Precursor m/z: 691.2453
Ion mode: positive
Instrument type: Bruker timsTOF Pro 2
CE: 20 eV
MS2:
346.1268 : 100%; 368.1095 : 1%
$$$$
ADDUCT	[2M+H]+
FORMULA	C16H18F3NO4
PRECURSOR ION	C32H37F6N2O8+
